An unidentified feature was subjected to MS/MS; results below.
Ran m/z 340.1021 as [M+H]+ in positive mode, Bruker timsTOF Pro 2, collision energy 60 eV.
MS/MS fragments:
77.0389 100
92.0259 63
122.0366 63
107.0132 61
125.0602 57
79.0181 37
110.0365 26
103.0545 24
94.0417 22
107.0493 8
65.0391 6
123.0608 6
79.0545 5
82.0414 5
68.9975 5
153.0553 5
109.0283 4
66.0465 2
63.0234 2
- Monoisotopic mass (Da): 339.0941
- What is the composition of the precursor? C16H19FNO4S+
- Annotated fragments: 122.0366 C7H6O2+, 92.0259 C6H4O+, 77.0389 C6H5+
- Interpret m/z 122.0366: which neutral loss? C9H13FNO2S
- What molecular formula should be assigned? C16H18FNO4S
- Which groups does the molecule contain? methoxy; sulfonamide; benzene ring; aryl fluoride
- Structure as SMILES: COc1ccc(S(=O)(=O)NCCc2ccc(F)cc2)c(OC)c1
- Which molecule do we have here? N-[2-(4-fluorophenyl)ethyl]-2,4-dimethoxybenzene-1-sulfonamide
